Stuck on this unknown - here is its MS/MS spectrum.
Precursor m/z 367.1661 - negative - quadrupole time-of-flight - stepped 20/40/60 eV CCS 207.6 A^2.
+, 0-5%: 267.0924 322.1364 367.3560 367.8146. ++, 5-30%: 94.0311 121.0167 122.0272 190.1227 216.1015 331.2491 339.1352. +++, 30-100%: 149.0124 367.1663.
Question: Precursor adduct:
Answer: [M-H]-
Question: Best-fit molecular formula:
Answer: C21H24N2O4
Question: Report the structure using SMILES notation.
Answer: CCN(CC(=O)Nc1ccc2c(c1)OCCO2)C(=O)c1ccc(C)cc1C
